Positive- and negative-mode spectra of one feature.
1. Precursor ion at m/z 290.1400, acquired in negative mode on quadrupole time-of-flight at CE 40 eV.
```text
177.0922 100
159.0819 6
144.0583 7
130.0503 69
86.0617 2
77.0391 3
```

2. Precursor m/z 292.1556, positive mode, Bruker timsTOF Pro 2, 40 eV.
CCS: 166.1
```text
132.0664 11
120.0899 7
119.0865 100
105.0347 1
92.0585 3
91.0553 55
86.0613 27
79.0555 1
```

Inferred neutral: 291.1473 from 290.1400 as [M-H]-, 291.1483 from 292.1556 as [M+H]+
1. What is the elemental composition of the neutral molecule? C16H21NO4
2. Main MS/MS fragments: from the [M-H]- precursor, 159.0819 C11H11O-, 144.0583 C10H8O-, 130.0503 C5H8NO3-, 77.0391 C6H5-
3. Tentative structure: CC(C)(CC(=O)N1CCOCC1C(=O)O)c1ccccc1
4. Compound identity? 4-(3-methyl-3-phenylbutanoyl)morpholine-3-carboxylic acid
